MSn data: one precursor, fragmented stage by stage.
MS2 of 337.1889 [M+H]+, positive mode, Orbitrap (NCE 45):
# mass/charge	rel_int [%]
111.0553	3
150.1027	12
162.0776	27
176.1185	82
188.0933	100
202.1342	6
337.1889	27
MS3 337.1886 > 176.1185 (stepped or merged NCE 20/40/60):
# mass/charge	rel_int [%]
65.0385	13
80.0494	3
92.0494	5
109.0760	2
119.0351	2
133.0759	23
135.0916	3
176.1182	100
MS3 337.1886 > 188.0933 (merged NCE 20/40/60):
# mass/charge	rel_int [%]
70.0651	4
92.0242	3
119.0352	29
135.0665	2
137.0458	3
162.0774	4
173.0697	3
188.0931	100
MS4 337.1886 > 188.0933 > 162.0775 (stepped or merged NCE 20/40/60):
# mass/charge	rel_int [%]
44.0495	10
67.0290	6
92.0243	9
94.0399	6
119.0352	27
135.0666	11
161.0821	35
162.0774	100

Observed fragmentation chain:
C17H21N8+ -(C7H7N5)-> C10H14N3+
C17H21N8+ -(C8H11N3)-> C9H10N5+ -(C2H2)-> C7H8N5+
formula: C17H20N8
smiles: Cc1nc2c(c(N3CCN(c4ncnc5nc[nH]c45)CC3)n1)CCC2
